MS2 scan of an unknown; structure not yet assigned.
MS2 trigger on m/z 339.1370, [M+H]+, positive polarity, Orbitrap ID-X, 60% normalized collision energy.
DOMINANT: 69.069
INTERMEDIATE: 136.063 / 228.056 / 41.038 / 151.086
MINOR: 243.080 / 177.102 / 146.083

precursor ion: C16H23N2O4S+
fragments: 243.080 C10H15N2O3S+; 228.056 C9H12N2O3S+; 177.102 C10H13N2O+; 151.086 C8H11N2O+; 136.063 C7H8N2O+; 69.069 C5H9+; 41.038 C3H5+
formula: C16H22N2O4S
groups: amide, methoxy, aniline nitrogen, sulfonamide, benzene ring
smiles: C1CCCC1C(=O)Nc1cc(N2CCCS2(=O)=O)ccc1OC
